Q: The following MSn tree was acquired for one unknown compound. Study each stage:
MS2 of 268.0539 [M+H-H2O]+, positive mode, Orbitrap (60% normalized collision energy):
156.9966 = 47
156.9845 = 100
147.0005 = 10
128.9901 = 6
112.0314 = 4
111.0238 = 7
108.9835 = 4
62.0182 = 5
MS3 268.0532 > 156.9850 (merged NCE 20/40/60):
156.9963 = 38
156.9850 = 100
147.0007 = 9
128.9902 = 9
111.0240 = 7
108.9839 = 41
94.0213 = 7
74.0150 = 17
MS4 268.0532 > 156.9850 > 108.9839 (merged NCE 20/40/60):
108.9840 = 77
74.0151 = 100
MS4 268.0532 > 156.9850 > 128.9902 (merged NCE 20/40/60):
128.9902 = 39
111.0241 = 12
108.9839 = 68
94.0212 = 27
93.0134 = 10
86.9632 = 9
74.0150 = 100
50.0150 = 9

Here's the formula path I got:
C13H12ClFNO2+ -(C6H9NO)-> C7H3ClFO+ -(CHFO)-> C6H2Cl+
C13H12ClFNO2+ -(C6H9NO)-> C7H3ClFO+ -(CO)-> C6H3ClF+
So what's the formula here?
C13H13ClFNO3
Structure, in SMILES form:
O=C(O)C1CCCN(C(=O)c2cc(Cl)ccc2F)C1
